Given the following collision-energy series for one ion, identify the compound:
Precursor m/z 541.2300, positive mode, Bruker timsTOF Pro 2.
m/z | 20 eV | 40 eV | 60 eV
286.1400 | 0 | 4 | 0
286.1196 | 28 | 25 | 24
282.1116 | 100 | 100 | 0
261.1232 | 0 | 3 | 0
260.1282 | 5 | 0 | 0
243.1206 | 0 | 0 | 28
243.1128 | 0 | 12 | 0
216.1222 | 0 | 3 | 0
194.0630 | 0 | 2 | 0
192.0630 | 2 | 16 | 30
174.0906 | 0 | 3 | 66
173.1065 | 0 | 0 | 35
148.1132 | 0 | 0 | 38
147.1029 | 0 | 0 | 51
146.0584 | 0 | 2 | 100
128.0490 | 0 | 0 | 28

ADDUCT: [2M+Na]+
FRAGMENTS: 192.0630 C8H11NNaO3+; 174.0906 C11H12NO+; 148.1132 C10H14N+; 146.0584 C7H9NNaO+; 128.0490 C9H6N+
FORMULA: C15H17NO3
SMILES: c1cccc2c1C(C(=O)OCCC(=C)C)CC(=O)N2
NAME: 3-methylbut-3-en-1-yl 2-oxo-1,2,3,4-tetrahydroquinoline-4-carboxylate
